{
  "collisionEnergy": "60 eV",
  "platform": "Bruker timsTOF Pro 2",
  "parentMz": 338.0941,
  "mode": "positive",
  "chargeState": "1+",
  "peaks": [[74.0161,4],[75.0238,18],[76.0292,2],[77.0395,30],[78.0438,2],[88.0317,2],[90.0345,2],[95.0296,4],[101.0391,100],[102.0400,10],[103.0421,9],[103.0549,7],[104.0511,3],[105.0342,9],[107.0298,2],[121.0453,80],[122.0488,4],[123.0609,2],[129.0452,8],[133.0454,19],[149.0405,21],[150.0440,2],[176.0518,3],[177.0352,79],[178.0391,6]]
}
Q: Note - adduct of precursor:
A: [M+H]+
Q: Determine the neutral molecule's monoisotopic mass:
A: 337.0863
Q: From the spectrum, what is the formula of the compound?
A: C18H12FN3O3
Q: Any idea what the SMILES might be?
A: Cc1c(C(=O)Nc2nonc2-c2ccccc2)oc2ccc(F)cc12
